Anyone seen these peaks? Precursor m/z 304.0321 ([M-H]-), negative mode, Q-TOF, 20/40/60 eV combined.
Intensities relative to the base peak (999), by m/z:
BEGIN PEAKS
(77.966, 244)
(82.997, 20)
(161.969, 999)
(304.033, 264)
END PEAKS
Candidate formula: C11H15NO5S2
SMILES: O=C(O)C1(CNS(=O)(=O)c2cccs2)CCOCC1
